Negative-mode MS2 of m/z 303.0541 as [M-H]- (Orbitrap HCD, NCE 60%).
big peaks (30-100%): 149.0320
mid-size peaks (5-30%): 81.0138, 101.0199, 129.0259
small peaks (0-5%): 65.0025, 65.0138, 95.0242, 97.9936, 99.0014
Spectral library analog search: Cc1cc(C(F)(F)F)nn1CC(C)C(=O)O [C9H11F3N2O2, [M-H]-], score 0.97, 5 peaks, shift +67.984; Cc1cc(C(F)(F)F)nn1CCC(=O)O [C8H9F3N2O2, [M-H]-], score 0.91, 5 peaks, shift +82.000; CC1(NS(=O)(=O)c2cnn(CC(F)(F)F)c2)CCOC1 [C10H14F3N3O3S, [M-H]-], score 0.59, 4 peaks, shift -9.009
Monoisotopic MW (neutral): 304.0606
Which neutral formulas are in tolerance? C12H17Cl2F3O (+1.7 ppm), C11H17ClF3O2P (+2.3 ppm), C11H11F3N4OS (+2.7 ppm), C9H8N10OS (+3.5 ppm); 32 CHNOPSFCl formulas within 5 ppm
Formula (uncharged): C11H11F3N4OS
Common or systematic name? 3-[5-methyl-3-(trifluoromethyl)-1H-pyrazol-1-yl]-N-(1,3-thiazol-2-yl)propanamide
Q: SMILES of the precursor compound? Cc1cc(C(F)(F)F)nn1CCC(=O)Nc1nccs1
